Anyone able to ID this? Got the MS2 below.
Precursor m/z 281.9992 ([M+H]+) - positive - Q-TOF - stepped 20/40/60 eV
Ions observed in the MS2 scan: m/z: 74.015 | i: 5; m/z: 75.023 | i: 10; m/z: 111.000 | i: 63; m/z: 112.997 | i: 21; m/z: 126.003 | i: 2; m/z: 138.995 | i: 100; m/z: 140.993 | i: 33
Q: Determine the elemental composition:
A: C12H8ClNO3S
Q: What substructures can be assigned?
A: carboxylic acid, amide, benzene ring, thiophene, aryl chloride
Q: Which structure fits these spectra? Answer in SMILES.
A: c1sc(NC(=O)c2ccc(Cl)cc2)cc1C(=O)O
Q: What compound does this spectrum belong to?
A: 5-(4-chlorobenzamido)thiophene-3-carboxylic acid
